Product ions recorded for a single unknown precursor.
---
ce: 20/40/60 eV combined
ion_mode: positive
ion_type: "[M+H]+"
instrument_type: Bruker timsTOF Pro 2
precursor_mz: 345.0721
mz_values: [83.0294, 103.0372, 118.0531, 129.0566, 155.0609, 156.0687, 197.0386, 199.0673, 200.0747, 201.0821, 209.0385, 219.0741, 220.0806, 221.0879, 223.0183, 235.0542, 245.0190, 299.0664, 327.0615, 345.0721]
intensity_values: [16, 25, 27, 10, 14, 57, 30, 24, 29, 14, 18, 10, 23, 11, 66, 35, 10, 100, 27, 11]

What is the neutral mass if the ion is [M+H]+? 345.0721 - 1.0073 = 344.0648 Da.
Accurate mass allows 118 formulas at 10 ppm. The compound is C14H14F2N2O4S (+1.7 ppm, 8 rings plus double bonds).
Sub-formulas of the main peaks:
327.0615 C14H13F2N2O3S+, loss of water (H2O)
299.0664 C13H13F2N2O2S+, loss of CH2O2
245.0190 C9H7F2N2O2S+, loss of C5H8O2
221.0879 C12H11F2N2+, loss of C2H4O4S
201.0821 C12H10FN2+, loss of C2H5FO4S
118.0531 C7H6N2+, loss of C7H9F2O4S
83.0294 C5H4F+, loss of C9H11FN2O4S
Fragmentation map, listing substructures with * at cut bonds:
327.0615 *C1(C(F)(F)c2nc(-c3ccc(S(C)(=O)=O)cc3)no2)CCC1
Spectrum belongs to 1-{difluoro[3-(4-methanesulfonylphenyl)-1,2,4-oxadiazol-5-yl]methyl}cyclobutan-1-ol (C14H14F2N2O4S); structure given as CS(=O)(=O)c1ccc(-c2noc(C(F)(F)C3(O)CCC3)n2)cc1.
